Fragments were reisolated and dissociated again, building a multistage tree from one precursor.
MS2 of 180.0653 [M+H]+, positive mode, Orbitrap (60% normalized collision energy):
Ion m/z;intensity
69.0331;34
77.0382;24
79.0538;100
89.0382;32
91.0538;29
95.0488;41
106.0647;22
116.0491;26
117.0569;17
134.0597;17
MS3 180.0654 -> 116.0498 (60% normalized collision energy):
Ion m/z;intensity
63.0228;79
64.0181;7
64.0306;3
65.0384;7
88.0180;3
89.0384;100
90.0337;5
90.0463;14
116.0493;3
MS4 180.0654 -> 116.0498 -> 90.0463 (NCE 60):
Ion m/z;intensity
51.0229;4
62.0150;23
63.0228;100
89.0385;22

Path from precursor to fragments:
C9H10NO3+ -(CH4O3)-> C8H6N+ -(CN)-> C7H6+
{"formula": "C9H9NO3", "smiles": "O=c1cc(C(=O)O)cc(C2CC2)[nH]1"}
